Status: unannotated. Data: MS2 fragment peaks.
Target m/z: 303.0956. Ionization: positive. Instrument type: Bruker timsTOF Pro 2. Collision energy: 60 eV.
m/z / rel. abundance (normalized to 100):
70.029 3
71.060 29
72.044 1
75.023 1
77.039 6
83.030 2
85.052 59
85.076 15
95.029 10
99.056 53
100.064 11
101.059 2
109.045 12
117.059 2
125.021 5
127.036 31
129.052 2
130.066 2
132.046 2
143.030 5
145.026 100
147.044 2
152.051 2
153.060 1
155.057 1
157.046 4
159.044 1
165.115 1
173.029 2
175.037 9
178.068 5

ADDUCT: [M+H]+
FORMULA: C13H13F3N2O3
SMILES: O=C1CN(C(=O)COc2cccc(C(F)(F)F)c2)CCN1
